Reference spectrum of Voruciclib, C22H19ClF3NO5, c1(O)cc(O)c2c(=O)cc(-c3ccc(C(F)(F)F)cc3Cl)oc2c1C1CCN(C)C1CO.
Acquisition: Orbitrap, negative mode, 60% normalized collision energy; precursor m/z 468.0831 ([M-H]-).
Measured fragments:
    178.086 <25%>
    178.988 <19%>
    244.998 <18%>
    246.076 <17%>
    246.977 <22%>
    345.037 <19%>
    381.013 <100%>
    468.082 <24%>
